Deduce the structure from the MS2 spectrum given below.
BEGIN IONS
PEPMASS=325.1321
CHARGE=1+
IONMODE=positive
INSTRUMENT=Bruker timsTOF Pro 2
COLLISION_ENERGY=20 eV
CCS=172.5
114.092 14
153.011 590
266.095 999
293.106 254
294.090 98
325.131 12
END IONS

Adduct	[M+H]+
Formula	C16H21ClN2O3
Smiles	CNC(=O)C1(COC)CCCN1C(=O)c1cccc(Cl)c1C
Name	1-(3-chloro-2-methylbenzoyl)-2-(methoxymethyl)-N-methylpyrrolidine-2-carboxamide
